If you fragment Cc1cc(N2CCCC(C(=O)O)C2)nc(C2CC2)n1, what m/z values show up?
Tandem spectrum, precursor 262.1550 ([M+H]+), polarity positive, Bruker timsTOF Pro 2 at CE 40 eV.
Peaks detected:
30-100%: 262.156
5-30%: 84.045,126.092,133.077,151.087,162.104,176.119,188.119,216.151,244.145
0-5%: 84.081,135.092
